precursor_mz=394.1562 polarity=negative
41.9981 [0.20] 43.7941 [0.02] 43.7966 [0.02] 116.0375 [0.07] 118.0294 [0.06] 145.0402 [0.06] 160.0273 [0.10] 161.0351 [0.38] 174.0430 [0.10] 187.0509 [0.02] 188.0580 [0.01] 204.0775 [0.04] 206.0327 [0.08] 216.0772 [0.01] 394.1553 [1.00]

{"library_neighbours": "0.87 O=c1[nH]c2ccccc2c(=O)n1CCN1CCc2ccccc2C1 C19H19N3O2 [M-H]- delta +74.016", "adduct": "[M-H]-", "formula": "C22H22FN3O3", "precursor_ion": "C22H21FN3O3-", "diagnostic_ions": "41.9981 = cyanate", "groups": "ketone; tertiary amine; benzene ring; piperidine; pyrimidine; aryl fluoride", "smiles": "O=C(c1ccc(F)cc1)C1CCN(CCn2c(=O)[nH]c3ccccc3c2=O)CC1", "name": "Ketanserin", "instrument": "Orbitrap ID-X", "collision_energy": "stepped or merged NCE 20/60"}
